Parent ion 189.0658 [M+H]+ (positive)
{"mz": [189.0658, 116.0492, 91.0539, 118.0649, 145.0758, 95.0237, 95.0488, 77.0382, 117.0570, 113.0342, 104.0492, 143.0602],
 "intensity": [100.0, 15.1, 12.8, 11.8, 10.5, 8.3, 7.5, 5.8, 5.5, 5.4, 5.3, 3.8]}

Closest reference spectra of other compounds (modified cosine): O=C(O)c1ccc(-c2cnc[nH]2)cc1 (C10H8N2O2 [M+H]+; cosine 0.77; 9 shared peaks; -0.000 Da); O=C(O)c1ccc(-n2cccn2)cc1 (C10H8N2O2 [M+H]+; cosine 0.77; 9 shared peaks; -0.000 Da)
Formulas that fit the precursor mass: C10H8N2O2 (-0.3 ppm), C7H12ClF3 (+3.0 ppm), C5H9ClN6 (+4.3 ppm)
Elemental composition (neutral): C10H8N2O2
Main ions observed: 145.0758 C9H9N2+; 143.0602 C9H7N2+; 113.0342 C4H5N2O2+; 95.0237 C4H3N2O+; 77.0382 C6H5+
NEUTRAL_LOSSES: CO2 (carbon dioxide) to 145.0758, CH2O2 (formic acid (or H2O + CO)) to 143.0602
Which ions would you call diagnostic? 77.0382 = phenyl
Structure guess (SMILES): c1ccccc1-n1cncc1C(=O)O
MS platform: Orbitrap ID-X
CE: stepped or merged NCE 20/45/60
